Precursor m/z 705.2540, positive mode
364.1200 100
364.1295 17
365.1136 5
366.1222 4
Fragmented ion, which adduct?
[2M+Na]+
Chemical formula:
C17H19N5OS
MS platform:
Bruker timsTOF Pro 2
Energy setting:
40 eV
Collision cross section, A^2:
259.4
